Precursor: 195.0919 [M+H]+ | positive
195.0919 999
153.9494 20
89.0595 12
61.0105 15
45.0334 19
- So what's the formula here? C13H10N2
- Best-matching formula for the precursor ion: C13H11N2+
- MS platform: Orbitrap ID-X
- Collision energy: NCE 20%
